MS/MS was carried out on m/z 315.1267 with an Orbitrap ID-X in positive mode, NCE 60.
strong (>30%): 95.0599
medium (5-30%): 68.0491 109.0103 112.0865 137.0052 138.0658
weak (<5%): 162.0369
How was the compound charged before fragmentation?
[M+H]+
Neutral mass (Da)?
314.1201
What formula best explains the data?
C16H18N4OS
What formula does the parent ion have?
C16H19N4OS+
Which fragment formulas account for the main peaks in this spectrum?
138.0658 C6H8N3O+, 137.0052 C7H5OS+, 112.0865 C5H10N3+, 109.0103 C6H5S+, 95.0599 C5H7N2+
SMILES:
C(Cc1cnc[nH]1)NC(=O)CC(c1ccsc1)n1cccc1
